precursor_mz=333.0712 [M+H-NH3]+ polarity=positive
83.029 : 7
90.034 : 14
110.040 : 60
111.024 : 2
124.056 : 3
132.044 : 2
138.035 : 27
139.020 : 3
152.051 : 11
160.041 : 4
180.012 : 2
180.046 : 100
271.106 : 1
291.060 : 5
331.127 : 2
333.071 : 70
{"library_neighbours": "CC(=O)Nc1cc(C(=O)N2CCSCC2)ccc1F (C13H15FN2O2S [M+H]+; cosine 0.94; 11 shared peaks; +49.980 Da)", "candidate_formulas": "C16H16FN3O3S (+2.4 ppm), C8H12F5N7O3 (-4.9 ppm), C11H25ClNO5PS (+7.2 ppm), C11H20ClF3N3O2P (-8.3 ppm), C12H20Cl2F3N3O (-8.8 ppm); 97 CHNOPSFCl formulas within 10 ppm", "formula": "C16H16FN3O3S", "fragments": "291.060 C14H12FN2O2S+, 180.046 C9H7FNO2+, 152.051 C8H7FNO+, 138.035 C7H5FNO+, 110.040 C6H5FN+, 90.034 C6H4N+", "smiles": "CC(=O)Nc1cc(C(=O)Nc2sc(C)c(C)c2C(N)=O)ccc1F", "instrument": "Bruker timsTOF Pro 2", "collision_energy": "stepped 20/40/60 eV", "ccs": "175.5"}
